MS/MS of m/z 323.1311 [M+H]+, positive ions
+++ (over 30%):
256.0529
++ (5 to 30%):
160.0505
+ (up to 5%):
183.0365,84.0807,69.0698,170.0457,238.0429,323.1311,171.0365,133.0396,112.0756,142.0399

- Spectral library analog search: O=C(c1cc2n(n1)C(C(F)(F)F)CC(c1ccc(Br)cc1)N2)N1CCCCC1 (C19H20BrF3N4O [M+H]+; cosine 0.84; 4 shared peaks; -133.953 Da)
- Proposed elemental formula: C15H16F2N4O2
- Interpreted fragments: 256.0529 C13H7FN3O2+; 160.0505 C8H6N3O+; 84.0807 C5H10N+; 69.0698 C5H9+
- Which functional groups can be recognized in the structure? amide; benzene ring; piperidine
- Which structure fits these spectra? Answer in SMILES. O=C(c1ncn(-c2ccc(OC(F)F)cc2)n1)N1CCCCC1
- Which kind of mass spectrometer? Orbitrap ID-X
- Which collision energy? NCE 60
